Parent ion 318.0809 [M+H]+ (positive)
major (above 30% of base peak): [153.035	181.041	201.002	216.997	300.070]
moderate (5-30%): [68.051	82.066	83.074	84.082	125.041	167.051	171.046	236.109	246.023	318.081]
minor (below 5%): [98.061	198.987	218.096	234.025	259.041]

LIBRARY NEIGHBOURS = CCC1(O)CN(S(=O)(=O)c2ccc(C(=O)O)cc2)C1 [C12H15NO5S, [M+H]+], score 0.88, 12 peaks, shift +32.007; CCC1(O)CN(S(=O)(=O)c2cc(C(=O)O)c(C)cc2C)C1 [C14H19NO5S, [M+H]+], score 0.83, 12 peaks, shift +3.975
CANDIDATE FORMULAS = C8H15Cl2F2N7 (+0.7 ppm), C13H16FNO5S (+1.0 ppm), C9H15F3N3O4P (-5.1 ppm); 55 CHNOPSFCl formulas within 10 ppm
FORMULA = C13H16FNO5S
FRAGMENTS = 300.070 C13H15FNO4S+; 201.002 C8H6FO3S+; 153.035 C8H6FO2+
NEUTRAL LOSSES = H2O (water) to 300.070
SMILES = CCC1(O)CN(S(=O)(=O)c2cc(C(=O)O)cc(F)c2C)C1
INSTRUMENT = Bruker timsTOF Pro 2
COLLISION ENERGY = 20 eV
CCS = 169.4
